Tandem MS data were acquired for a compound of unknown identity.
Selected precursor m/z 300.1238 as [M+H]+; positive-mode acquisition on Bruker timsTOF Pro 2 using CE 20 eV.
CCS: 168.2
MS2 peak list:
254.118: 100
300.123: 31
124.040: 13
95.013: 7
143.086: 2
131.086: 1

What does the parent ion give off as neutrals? CH2O2 (formic acid (or H2O + CO)) to 254.118
Give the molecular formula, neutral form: C17H17NO4
Please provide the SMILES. O=C(c1ccco1)N1CCC(C(=O)O)(c2ccccc2)CC1
